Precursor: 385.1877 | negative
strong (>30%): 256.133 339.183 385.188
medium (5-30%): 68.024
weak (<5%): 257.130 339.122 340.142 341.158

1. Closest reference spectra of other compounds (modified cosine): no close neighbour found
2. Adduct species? [M+HCOO]-
3. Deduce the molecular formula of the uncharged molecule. C19H24N4O2
4. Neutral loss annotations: CH2O2 (formic acid from the adduct) to 339.183
5. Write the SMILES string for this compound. O=C(N1CCC(O)(Cn2ccnn2)C1)C1(Cc2ccccc2)CCC1
6. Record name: 1-(1-benzylcyclobutanecarbonyl)-3-[(1H-1,2,3-triazol-1-yl)methyl]pyrrolidin-3-ol
7. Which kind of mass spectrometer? Bruker timsTOF Pro 2
8. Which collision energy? 20 eV
9. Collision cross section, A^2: 189.5
